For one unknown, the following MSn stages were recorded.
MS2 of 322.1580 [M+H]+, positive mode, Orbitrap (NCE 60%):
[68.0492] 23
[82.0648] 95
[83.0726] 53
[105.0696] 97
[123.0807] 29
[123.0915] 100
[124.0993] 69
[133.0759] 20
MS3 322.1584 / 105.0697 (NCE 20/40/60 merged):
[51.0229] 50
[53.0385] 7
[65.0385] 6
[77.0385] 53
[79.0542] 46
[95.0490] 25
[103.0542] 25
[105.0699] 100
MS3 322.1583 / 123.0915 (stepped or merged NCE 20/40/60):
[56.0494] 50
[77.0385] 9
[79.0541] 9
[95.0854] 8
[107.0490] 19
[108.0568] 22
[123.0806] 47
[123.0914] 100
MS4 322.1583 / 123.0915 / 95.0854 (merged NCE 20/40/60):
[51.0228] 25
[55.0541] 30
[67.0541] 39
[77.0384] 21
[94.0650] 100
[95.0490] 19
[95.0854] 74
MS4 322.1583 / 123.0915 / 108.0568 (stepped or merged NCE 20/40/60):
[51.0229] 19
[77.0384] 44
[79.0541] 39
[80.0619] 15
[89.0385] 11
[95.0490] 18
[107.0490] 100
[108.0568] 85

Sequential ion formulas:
C16H24N3O2S+, minus C8H15N3O2S gives C8H9+
C16H24N3O2S+, minus C9H13NO2S gives C7H11N2+, minus N2 gives C7H11+
1. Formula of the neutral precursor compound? C16H23N3O2S
2. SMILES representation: c1cc(C)cc(S(=O)(=O)N(C)Cc2c(C)nn(C)c2C)c1C
